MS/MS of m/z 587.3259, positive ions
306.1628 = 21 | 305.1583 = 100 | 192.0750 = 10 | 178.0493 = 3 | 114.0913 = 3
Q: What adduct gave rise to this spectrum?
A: [2M+Na]+
Q: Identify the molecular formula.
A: C13H22N4O3
Q: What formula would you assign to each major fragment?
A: 305.1583 C13H22N4NaO3+, 192.0750 C7H11N3NaO2+
Q: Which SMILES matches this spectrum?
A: COCCn1ccc(NC(=O)C2CC(OC)CN2C)n1
Q: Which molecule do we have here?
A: (2S,4S)-4-methoxy-N-[1-(2-methoxyethyl)-1H-pyrazol-3-yl]-1-methylpyrrolidine-2-carboxamide
Q: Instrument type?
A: Bruker timsTOF Pro 2
Q: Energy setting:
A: 60 eV
Q: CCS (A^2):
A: 233.2
